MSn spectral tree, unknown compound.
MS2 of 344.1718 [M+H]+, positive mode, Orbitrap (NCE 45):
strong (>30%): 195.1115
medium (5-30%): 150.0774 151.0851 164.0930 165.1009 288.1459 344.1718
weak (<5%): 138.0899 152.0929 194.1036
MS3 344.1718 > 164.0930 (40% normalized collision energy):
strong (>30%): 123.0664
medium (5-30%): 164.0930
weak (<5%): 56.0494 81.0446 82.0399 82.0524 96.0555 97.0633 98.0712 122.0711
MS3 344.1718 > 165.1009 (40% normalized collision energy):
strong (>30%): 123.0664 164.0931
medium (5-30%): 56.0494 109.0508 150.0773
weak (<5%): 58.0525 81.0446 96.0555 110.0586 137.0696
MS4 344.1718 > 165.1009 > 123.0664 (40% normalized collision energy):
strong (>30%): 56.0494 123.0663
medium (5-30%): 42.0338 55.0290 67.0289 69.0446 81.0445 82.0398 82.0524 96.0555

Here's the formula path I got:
C17H22N5O3+ -(C10H12O3)-> C7H10N5+
C17H22N5O3+ -(C10H11O3)-> C7H11N5+ -(C2H4N)-> C5H7N4+
Question: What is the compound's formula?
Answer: C17H21N5O3
Question: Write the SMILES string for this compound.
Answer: CCC(=O)c1ccc(OCc2nc(N)nc(N3CCOCC3)n2)cc1
